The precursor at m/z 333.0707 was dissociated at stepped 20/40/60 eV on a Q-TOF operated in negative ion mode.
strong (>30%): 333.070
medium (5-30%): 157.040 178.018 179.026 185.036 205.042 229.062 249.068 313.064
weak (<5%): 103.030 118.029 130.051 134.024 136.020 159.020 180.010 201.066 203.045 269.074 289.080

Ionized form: [M-H]-. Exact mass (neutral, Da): 334.0777. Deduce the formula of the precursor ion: C13H12F3N2O5-. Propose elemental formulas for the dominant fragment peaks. 313.064 C13H11F2N2O5-; 249.068 C12H10FN2O3-; 229.062 C12H9N2O3-; 205.042 C10H6FN2O2-; 185.036 C10H5N2O2-; 179.026 C8H4FN2O2-; 159.020 C8H3N2O2-; 157.040 C9H5N2O-. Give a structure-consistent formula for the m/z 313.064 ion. C13H11F2N2O5-. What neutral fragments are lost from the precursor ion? FH (hydrogen fluoride) to 313.064. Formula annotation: C13H13F3N2O5. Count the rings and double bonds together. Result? 7. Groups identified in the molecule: carboxylic acid; amide; pyridine; morpholine; trifluoromethyl. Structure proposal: O=C(O)C1CN(C(=O)c2ncccc2OCC(F)(F)F)CCO1.
